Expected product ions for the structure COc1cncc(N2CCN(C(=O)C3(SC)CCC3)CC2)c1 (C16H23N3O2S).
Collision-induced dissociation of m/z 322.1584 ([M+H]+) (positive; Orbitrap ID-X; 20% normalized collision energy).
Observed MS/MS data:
{101.042, 27}  {194.129, 16}  {294.127, 3}  {322.158, 100}
